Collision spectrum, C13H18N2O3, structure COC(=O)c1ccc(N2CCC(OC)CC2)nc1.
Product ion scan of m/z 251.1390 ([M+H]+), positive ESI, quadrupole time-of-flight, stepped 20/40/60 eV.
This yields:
mz,intensity
78.035,4
92.050,3
93.022,4
105.046,3
131.061,15
133.040,10
136.040,18
165.066,100
177.066,4
191.082,24
219.113,70
251.140,52
